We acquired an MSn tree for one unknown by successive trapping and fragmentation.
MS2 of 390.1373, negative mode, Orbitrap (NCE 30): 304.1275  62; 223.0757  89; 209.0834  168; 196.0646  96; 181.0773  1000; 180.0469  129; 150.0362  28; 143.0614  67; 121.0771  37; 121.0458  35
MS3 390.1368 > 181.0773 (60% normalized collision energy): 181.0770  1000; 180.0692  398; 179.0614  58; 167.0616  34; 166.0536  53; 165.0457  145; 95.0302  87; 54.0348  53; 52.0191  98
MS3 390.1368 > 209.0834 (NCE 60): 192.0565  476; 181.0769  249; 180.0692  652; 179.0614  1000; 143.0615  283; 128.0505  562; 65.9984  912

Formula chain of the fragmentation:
C21H17FN5O2- -(C9H8FNO2)-> C12H9N4-
Which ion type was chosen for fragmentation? [M-H]-. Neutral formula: C21H18FN5O2. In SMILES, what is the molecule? Cc1c(C(=O)NC(CO)c2ccc(F)cc2)nnn1-c1cccc2cnccc12.
